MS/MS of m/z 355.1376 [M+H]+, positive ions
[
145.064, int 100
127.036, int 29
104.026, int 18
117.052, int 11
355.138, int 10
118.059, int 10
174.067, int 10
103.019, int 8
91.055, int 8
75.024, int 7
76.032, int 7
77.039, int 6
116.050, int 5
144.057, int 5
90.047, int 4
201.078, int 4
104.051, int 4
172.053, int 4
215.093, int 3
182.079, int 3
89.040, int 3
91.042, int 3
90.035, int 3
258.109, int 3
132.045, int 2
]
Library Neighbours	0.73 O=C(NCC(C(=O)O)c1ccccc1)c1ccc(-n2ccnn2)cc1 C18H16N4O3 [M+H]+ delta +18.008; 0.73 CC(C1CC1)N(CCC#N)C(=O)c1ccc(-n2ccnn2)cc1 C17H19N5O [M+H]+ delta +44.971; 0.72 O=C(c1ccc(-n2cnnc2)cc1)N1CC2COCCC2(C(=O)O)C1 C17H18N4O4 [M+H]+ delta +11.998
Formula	C19H16F2N4O
Fragments	174.067 C9H8N3O+, 145.064 C10H9O+, 127.036 C7H5F2+, 103.019 C7H3O+, 77.039 C6H5+
Diagnostic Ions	77.039 = phenyl
Smiles	O=C(c1ccc(-n2cnnc2)cc1)N1CCC(c2c(F)cccc2F)C1
Name	4-{4-[3-(2,6-difluorophenyl)pyrrolidine-1-carbonyl]phenyl}-4H-1,2,4-triazole
Instrument	Bruker timsTOF Pro 2
Collision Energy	60 eV
Ccs	196.8
